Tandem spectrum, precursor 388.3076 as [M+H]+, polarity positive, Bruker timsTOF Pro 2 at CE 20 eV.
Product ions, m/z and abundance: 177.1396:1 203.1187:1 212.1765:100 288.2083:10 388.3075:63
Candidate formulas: C22H37N5O (+1.3 ppm), C19H38FN5O2 (-1.6 ppm), C17H37F4N5 (+4.7 ppm); 9 CHNOPSFCl formulas within 10 ppm
Best-fit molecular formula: C22H37N5O
Product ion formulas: 288.2083 C17H26N3O+; 212.1765 C11H22N3O+
Please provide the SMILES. CC(C)C(CNC(=O)N1CCC(Cc2cccnc2)CC1)N1CCN(C)CC1
Record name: N-[3-methyl-2-(4-methylpiperazin-1-yl)butyl]-4-[(pyridin-3-yl)methyl]piperidine-1-carboxamide
